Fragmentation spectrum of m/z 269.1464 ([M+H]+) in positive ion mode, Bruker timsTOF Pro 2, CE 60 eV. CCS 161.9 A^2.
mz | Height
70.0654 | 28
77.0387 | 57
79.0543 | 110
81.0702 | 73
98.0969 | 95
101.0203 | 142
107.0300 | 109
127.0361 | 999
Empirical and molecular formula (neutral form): C14H18F2N2O
Major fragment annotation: 127.0361 C7H5F2+; 98.0969 C6H12N+; 81.0702 C6H9+; 79.0543 C6H7+; 77.0387 C6H5+
Name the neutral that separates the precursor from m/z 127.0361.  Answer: C7H14N2O
Peaks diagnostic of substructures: 77.0387 = phenyl
Canonical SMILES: O=C(Cc1cc(F)ccc1F)NCC1CCCCN1
